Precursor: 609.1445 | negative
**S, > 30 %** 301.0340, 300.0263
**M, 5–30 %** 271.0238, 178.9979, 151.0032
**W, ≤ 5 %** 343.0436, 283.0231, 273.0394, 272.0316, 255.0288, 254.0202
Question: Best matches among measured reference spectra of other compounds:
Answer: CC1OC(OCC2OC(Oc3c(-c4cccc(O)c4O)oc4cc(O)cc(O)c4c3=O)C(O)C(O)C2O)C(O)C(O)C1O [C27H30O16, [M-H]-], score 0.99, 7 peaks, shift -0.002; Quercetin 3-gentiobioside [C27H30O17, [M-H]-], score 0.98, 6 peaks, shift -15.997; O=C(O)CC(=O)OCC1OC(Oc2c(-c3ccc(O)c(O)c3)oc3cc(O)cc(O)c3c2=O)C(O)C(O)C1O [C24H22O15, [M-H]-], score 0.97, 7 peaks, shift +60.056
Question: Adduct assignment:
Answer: [M-H]-
Question: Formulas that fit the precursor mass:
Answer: C18H34ClF6N6O2PS2 (+0.5 ppm), C23H28FN8O7PS (-0.9 ppm), C27H30O16 (-2.6 ppm), C21H35Cl2F2N4O8P (-3.3 ppm); 511 CHNOPSFCl formulas within 5 ppm
Question: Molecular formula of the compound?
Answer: C27H30O16
Question: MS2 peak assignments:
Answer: 301.0340 C15H9O7-; 300.0263 C15H8O7-; 271.0238 C14H7O6-
Question: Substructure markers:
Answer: 151.0032 = flavonoid A-ring RDA ion (1,3A-)
Question: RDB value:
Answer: 13
Question: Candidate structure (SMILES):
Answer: CC1OC(OCC2OC(Oc3c(-c4ccc(O)c(O)c4)oc4cc(O)cc(O)c4c3=O)C(O)C(O)C2O)C(O)C(O)C1O
Question: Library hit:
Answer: RUTIN
Question: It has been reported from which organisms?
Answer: Hypericum perforatum, Styphnolobium japonicum and 668 more
Question: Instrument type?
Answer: Orbitrap ID-X
Question: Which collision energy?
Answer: 45% (normalized)
